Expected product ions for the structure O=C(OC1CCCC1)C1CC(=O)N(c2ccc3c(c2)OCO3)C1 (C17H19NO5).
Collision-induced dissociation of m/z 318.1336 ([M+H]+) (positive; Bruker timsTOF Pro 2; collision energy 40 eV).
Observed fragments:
short [below 5%]: m/z 92.051 113.024 137.048 163.027 174.056 232.062
medium [5-30%]: m/z 118.066 120.045 146.061 164.071 192.066 204.066 220.061 250.072
tall [above 30% of base peak]: m/z 150.056
